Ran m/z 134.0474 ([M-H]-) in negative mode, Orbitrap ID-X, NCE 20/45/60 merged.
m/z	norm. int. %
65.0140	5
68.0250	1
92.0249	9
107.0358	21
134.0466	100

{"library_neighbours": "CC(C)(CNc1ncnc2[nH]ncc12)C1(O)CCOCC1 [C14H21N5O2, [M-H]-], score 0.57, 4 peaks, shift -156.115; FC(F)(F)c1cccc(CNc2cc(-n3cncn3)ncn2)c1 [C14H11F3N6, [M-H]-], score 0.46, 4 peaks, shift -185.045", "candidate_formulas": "C5H5N5 (+1.3 ppm)", "formula": "C5H5N5", "class": "Imidazopyrimidines / Purines and purine derivatives", "np_class": "Alkaloids > Pseudoalkaloids", "smiles": "c12[nH]cnc1ncnc2N", "name": "adenine", "reported_from": "Homo sapiens, Escherichia coli, Caenorhabditis elegans and others"}
